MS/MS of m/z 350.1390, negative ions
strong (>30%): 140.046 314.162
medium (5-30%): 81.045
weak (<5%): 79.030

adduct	[M+Cl]-
formula	C16H21N5O2
precursor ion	C16H21ClN5O2-
smiles	Cc1cnn(C2CC3CCC(C2)N3c2cc(=O)n(C)c(=O)[nH]2)c1
instrument	Orbitrap ID-X
collision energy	stepped or merged NCE 15/20/60
